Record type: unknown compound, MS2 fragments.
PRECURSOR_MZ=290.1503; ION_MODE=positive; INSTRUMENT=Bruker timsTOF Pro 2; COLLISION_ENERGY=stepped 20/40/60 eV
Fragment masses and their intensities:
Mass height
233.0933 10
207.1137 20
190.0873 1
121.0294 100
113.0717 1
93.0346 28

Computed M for [M+H]+: 290.1503 - 1.0073 = 289.1430
Within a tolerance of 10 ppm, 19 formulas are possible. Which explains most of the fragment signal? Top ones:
C8H19N9OS -1.1 ppm, 100%
C15H19N3O3 +1.3 ppm, 100%
C12H20FN3O4 -2.6 ppm, 100%
C10H20ClN7O +4.3 ppm, 100%
C9H20N7O2P +4.9 ppm, 100%
Result: C15H19N3O3 (+1.3 ppm, RDBE 8). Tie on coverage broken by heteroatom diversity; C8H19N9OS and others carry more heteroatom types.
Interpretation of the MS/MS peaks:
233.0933 C12H13N2O3+, loss of C3H7N
207.1137 C11H15N2O2+, loss of C4H5NO
121.0294 C7H5O2+, loss of C8H15N3O
93.0346 C6H5O+, loss of C9H15N3O2
Final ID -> O=C(NC1CC1)N1CCN(C(=O)c2cccc(O)c2)CC1 | C15H19N3O3
